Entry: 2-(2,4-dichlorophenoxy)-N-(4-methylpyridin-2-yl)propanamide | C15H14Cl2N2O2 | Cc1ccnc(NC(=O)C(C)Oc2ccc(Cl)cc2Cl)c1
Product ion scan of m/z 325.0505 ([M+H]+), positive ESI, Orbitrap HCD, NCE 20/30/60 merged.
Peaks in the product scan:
| M/Z | RelativeIntensity |
| :--- | :--- |
| 108.0679 | 100 |
| 164.0943 | 81 |
| 325.0502 | 60 |
| 135.0915 | 17 |
| 135.0551 | 7 |
| 81.0570 | 5 |
| 110.0597 | 4 |
| 307.0400 | 4 |
| 163.0865 | 4 |
| 109.0759 | 3 |
| 149.0707 | 3 |
